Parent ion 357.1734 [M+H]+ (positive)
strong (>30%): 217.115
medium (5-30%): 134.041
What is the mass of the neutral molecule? 356.1649. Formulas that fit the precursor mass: C19H24N4OS (-2.7 ppm), C19H21FN4O2 (+3.6 ppm), C15H30Cl2N2O3 (+7.8 ppm), C13H26F2N4O3S (-9.1 ppm); 60 CHNOPSFCl formulas within 10 ppm. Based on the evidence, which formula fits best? C19H21FN4O2. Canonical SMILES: N#Cc1ccc(F)c(CN2CCCCC2c2nnc(C3CCCO3)o2)c1. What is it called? 4-fluoro-3-[(2-{5-[(2R)-oxolan-2-yl]-1,3,4-oxadiazol-2-yl}piperidin-1-yl)methyl]benzonitrile. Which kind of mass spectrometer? Bruker timsTOF Pro 2. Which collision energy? 40 eV. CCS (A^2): 201.2.
